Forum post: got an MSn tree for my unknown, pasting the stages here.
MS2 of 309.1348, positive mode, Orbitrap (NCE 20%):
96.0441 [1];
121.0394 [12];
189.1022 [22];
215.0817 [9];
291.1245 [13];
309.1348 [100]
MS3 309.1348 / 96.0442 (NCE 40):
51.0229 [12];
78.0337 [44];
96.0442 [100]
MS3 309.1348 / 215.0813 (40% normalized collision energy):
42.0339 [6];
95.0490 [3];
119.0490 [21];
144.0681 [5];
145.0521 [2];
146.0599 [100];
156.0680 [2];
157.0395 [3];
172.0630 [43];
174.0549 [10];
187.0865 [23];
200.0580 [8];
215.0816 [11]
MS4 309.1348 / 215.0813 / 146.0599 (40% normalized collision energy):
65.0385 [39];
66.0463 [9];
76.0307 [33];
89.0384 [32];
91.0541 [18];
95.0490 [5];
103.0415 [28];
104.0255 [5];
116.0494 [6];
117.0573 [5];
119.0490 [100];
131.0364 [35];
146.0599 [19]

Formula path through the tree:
C17H17N4O2+, minus C5H6N2 gives C12H11N2O2+
What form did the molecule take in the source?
[M+H]+
Best-fit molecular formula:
C17H16N4O2
Propose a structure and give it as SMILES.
COc1ccc(-c2cc(C(=O)Nc3ccccn3)n(C)n2)cc1
Molecule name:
EiM08-38451
